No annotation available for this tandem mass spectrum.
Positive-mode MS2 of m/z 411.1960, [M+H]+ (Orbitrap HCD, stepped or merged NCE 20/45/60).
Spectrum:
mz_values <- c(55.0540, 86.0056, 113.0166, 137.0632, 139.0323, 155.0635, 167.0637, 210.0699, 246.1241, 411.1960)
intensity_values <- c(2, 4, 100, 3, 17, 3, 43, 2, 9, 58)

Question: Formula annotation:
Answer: C21H26N6OS
Question: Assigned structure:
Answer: c1cccc(C(C)C)c1-n1nc(C(=O)NC2CCN(c3nccs3)CC2)nc1C
